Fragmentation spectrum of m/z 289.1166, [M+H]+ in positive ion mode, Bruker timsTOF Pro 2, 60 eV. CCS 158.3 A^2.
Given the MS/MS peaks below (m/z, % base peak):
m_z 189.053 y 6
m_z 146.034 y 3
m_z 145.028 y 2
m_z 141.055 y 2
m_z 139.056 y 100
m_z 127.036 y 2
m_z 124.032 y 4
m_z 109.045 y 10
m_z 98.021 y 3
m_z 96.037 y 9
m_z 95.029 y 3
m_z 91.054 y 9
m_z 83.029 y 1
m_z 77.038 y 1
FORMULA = C13H15F3N2O2
SMILES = C=CCNC(=O)NC(c1ccc(OC)cc1)C(F)(F)F
